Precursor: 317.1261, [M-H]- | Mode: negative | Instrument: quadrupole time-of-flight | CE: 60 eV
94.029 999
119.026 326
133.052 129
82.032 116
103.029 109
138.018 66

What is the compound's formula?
C15H18N4O4
Precursor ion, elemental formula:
C15H17N4O4-
Note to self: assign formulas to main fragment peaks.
119.026 C6H3N2O-; 103.029 C6H3N2-; 94.029 C5H4NO-; 82.032 C4H4NO-
Determine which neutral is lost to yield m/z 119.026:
C9H14N2O3
Q: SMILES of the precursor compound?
CC(C)c1nnc(C2CN(C(=O)c3ncccc3O)CCO2)o1
